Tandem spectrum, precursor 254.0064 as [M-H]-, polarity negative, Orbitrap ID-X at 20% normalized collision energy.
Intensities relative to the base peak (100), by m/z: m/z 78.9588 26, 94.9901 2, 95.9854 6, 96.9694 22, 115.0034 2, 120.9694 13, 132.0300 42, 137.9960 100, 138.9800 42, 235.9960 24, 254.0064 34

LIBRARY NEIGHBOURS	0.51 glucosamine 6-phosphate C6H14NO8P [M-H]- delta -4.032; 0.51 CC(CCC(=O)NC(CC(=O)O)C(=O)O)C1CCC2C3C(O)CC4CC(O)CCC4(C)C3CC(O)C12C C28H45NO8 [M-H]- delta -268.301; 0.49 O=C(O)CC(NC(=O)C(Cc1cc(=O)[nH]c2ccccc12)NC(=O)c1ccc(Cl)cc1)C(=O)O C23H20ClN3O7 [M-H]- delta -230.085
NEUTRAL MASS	255.0144
FORMULA	C6H10NO8P
NP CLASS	Amino acids and Peptides / Small peptides / Dipeptides
SMILES	OC(=O)CC(NC(=O)CP(=O)(O)O)C(=O)O
NAME	Sparfosic acid
REPORTED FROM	Arabidopsis thaliana
